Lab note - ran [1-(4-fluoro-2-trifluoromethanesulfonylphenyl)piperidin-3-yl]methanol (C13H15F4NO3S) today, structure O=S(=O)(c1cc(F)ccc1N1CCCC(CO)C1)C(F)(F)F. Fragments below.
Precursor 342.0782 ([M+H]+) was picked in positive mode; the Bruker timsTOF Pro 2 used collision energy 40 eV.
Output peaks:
mz,intensity,formula
70.066,96,C4H8N+
111.049,108,
122.041,135,
123.049,274,
124.057,999,
137.064,204,
148.057,92,
150.072,302,
162.073,94,
163.080,112,
164.088,479,
176.088,450,
178.103,248,
190.103,108,
191.111,143,C12H14FN+
208.113,143,C12H15FNO+
256.005,359,C8H6F4NO2S+
270.021,289,C9H8F4NO2S+
324.068,84,C13H14F4NO2S+
342.078,132,C13H16F4NO3S+
